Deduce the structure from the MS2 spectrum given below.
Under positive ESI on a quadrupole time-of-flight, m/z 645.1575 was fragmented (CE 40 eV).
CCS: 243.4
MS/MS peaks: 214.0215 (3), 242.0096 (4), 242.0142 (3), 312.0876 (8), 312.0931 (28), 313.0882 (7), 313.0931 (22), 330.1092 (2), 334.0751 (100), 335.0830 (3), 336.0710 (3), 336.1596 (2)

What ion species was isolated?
[2M+Na]+
Molecule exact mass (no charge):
311.0827
Which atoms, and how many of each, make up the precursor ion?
C28H34N2NaO10S2+
Identify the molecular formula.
C14H17NO5S
Hydrogen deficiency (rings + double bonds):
7
Functional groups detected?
carboxylic acid, amide, sulfone, benzene ring
Proposed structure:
CCC1(C(=O)Nc2cc(C(=O)O)cc(S(C)(=O)=O)c2)CC1
